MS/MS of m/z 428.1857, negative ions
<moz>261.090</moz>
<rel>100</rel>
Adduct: [M-H]-
Candidate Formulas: C13H29F5N5O3P (+0.4 ppm), C22H28ClN5O2 (-0.4 ppm), C28H28FNS (+0.8 ppm), C20H29F6NS (+1.1 ppm), C16H28F4N5O2P (+3.0 ppm); 59 CHNOPSFCl formulas within 5 ppm
Formula: C22H28ClN5O2
Precursor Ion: C22H27ClN5O2-
Fragments: 261.090 C13H14ClN4-
Smiles: CC(=O)NC1CCCC(C(=O)Nc2cc(-c3cnn4c3CC(C)(C)C4)c(Cl)cn2)C1
Instrument: Orbitrap ID-X
Collision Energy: 30% (normalized)
